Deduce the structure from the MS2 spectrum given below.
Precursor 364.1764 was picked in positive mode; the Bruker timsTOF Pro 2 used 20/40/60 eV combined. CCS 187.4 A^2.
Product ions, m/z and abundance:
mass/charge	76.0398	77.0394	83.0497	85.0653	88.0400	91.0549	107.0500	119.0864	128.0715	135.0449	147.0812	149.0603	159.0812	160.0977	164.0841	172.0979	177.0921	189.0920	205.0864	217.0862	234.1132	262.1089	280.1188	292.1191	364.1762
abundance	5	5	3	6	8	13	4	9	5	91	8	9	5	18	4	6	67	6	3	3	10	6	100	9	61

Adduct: [M+H]+
Formula: C19H25NO6
Smiles: CC1(C)Cc2cccc(OCC(=O)N(CC(=O)O)C3CCOCC3)c2O1
